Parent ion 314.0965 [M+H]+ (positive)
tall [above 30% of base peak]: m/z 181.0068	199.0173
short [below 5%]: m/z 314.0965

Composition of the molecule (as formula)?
C16H15N3O2S
Can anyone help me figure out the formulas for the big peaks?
181.0068 C7H5N2O2S+
Count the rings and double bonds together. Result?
11
Write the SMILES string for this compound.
CC1Cc2ccccc2N1C(=O)c1cnc2n(c1=O)CCS2
Which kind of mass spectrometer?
Orbitrap ID-X
CE:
NCE 30%
